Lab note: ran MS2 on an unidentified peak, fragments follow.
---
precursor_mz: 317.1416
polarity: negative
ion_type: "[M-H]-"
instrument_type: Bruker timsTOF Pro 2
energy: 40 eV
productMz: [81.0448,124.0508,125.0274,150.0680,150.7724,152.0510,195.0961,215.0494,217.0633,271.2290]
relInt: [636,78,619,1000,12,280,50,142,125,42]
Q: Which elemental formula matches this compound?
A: C16H19FN4O2
Q: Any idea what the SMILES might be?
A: COc1cc(F)ccc1N1CCN(C(=O)c2c[nH]c(C)n2)CC1
